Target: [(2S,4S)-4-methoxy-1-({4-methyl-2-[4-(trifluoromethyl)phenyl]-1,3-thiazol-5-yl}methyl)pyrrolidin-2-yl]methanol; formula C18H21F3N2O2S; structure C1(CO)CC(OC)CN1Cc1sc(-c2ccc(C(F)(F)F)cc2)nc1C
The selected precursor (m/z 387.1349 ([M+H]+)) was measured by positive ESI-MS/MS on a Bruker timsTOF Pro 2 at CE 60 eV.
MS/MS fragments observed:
85.0113: 77;
172.0375: 19;
188.9985: 8;
256.0408: 100
